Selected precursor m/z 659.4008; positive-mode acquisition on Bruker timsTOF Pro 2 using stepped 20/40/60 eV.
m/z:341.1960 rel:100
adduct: [2M+Na]+
neutral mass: 318.2056
formula: C17H26N4O2
